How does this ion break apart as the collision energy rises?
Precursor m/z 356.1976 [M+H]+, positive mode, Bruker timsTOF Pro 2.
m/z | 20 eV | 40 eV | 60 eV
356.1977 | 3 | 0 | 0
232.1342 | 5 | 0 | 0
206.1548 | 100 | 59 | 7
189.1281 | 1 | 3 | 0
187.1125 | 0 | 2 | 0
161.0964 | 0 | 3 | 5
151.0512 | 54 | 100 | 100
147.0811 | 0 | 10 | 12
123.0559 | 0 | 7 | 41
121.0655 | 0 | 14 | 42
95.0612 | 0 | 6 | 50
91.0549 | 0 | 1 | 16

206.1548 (C13H20NO+) dominates at low energy and 151.0512 (C7H7N2O2+) at high energy.
{"fragments": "206.1548 C13H20NO+, 151.0512 C7H7N2O2+, 147.0811 C10H11O+, 123.0559 C6H7N2O+, 121.0655 C8H9O+, 95.0612 C5H7N2+, 91.0549 C7H7+", "formula": "C20H25N3O3", "smiles": "COc1cccc(CC2CCN(C(=O)Nc3cccn(C)c3=O)CC2)c1"}
